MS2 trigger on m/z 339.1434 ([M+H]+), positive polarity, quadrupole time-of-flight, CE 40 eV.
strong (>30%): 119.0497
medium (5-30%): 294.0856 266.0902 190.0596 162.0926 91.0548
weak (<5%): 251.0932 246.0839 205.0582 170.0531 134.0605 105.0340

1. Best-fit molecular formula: C16H17F3N4O
2. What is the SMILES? CCNC(=O)c1cccc(CNc2nc(C)cc(C(F)(F)F)n2)c1
